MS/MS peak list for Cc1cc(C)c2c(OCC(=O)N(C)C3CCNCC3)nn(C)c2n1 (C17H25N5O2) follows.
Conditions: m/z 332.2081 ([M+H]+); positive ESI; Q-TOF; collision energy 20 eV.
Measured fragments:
84.0819 ... 4 (C5H10N+) | 153.1034 ... 5 (C8H13N2O+) | 155.1191 ... 9 (C8H15N2O+) | 190.0983 ... 18 (C10H12N3O+) | 218.0929 ... 100 (C11H12N3O2+)
249.1356 ... 13 (C12H17N4O2+) | 314.1978 ... 3 (C17H24N5O+) | 332.2096 ... 35 (C17H26N5O2+)
